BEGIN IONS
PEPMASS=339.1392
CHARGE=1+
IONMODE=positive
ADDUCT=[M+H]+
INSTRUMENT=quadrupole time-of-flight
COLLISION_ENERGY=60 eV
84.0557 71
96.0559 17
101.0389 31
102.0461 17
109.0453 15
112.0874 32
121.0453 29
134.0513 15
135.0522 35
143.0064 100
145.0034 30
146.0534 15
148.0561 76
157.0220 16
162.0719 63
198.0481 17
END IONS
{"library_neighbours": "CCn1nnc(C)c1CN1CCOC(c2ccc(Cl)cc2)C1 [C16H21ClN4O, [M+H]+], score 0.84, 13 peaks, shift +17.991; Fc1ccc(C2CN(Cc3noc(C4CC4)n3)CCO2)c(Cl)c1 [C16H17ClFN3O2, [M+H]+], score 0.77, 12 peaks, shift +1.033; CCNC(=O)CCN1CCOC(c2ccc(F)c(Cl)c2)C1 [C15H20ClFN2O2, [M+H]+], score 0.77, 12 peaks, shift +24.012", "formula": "C16H20ClFN4O", "fragments": "198.0481 C10H10ClFN+; 162.0719 C10H9FN+; 148.0561 C9H7FN+; 143.0064 C7H5ClF+; 121.0453 C8H6F+; 112.0874 C5H10N3+; 101.0389 C8H5+; 84.0557 C3H6N3+", "smiles": "CCn1nnc(C)c1CN1CCOC(c2ccc(F)cc2Cl)C1"}
